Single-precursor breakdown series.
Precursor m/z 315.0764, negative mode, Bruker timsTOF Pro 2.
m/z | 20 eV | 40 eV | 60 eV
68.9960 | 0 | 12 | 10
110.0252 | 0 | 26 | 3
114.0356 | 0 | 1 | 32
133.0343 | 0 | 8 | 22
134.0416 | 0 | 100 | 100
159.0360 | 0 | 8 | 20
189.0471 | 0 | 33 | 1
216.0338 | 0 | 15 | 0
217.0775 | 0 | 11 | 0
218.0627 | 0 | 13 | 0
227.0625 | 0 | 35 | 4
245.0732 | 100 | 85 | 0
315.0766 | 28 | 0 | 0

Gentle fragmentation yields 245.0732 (C13H10FN2O2-) as the main ion, while stronger fragmentation makes 134.0416 (C8H5FN-) the main ion.
Q: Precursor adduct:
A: [M-H]-
Q: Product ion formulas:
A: 245.0732 C13H10FN2O2-; 227.0625 C13H8FN2O-; 218.0627 C12H9FNO2-; 217.0775 C12H10FN2O-; 216.0338 C11H5FN2O2-; 189.0471 C10H6FN2O-; 159.0360 C9H4FN2-; 134.0416 C8H5FN-
Q: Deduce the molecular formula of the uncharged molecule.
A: C14H12F4N2O2
Q: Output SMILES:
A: O=C(c1cc2c(F)cccc2[nH]1)N1CCC(O)(C(F)(F)F)C1
